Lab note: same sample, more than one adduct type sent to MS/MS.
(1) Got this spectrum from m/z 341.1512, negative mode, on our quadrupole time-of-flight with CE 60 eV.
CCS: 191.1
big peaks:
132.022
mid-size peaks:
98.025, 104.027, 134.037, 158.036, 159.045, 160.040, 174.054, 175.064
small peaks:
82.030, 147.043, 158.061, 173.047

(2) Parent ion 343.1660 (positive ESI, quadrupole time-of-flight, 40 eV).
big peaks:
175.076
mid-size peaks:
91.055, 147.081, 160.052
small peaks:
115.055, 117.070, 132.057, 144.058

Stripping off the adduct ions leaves 342.1585 from 341.1512 as [M-H]-; 342.1587 from 343.1660 as [M+H]+.
1. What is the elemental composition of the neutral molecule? C19H22N2O4
2. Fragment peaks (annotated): from the [M+H]+ precursor, 175.076 C11H11O2+; 160.052 C10H8O2+; 147.081 C10H11O+; 144.058 C10H8O+; 91.055 C7H7+
3. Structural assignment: COc1cccc2cc(C(C)NC(=O)C3CC(=O)N(C4CC4)C3)oc12
